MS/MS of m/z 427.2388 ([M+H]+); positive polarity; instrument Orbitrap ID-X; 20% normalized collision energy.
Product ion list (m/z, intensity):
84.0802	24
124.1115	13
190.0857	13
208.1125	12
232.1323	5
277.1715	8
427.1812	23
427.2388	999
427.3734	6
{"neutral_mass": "426.2319", "precursor_ion": "C25H32FN2O3+", "formula": "C25H31FN2O3", "rdbe": "11", "groups": "amide, methoxy, tertiary amine, benzene ring, piperidine, aryl fluoride", "smiles": "COc1cccc(CC(=O)N2CCC(N3CCC(Oc4ccccc4F)CC3)CC2)c1"}
